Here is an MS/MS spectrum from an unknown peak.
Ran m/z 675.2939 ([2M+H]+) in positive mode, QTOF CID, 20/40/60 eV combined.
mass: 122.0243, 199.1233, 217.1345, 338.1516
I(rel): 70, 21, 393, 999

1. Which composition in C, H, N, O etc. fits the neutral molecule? C19H19N3O3
2. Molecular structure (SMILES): O=C1Nc2ccccc2C1C1CCN(C(=O)c2cccnc2O)CC1
